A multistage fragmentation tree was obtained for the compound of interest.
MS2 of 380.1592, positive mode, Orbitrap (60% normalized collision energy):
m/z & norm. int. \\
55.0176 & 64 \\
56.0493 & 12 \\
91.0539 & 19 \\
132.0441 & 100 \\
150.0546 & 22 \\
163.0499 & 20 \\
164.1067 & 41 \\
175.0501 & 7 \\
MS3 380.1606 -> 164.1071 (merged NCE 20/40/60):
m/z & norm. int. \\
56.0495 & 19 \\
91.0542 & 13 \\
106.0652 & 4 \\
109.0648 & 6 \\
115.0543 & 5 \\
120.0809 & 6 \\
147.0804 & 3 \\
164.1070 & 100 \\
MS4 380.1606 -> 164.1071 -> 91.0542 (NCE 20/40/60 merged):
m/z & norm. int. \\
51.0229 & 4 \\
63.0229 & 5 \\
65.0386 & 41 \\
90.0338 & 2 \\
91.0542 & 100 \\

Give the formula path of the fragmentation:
C21H22N3O4+ -(C11H8N2O3)-> C10H14NO+ -(C3H7NO)-> C7H7+
{"adduct": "[M+H]+", "formula": "C21H21N3O4", "smiles": "COc1cccc(C2(NC(=O)CCn3c(=O)[nH]c(=O)c4ccccc43)CC2)c1"}
